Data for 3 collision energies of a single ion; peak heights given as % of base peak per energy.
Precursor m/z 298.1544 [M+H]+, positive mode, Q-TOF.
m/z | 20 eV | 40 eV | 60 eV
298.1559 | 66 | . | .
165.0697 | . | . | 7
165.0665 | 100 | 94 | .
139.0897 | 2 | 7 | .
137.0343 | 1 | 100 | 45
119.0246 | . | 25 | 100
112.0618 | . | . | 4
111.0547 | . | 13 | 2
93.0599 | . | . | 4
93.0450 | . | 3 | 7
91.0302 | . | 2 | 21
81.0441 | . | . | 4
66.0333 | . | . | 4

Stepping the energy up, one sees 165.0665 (C8H9N2O2+) lose its lead to 119.0246 (C6H3N2O+).
formula	C17H19N3O2
smiles	CCn1cc(NC(=O)NC2Cc3ccccc3C2)ccc1=O
